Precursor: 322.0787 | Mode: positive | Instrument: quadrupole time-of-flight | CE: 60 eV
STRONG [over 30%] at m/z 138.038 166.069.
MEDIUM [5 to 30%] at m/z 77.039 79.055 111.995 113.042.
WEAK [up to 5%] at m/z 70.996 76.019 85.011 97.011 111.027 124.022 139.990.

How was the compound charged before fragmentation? [M+H]+
Molecular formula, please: C15H16ClN3OS
What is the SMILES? O=C(NCCc1nc2c(s1)CCCC2)c1ccc(Cl)cn1
Any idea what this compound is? 5-chloro-N-[2-(4,5,6,7-tetrahydro-1,3-benzothiazol-2-yl)ethyl]pyridine-2-carboxamide
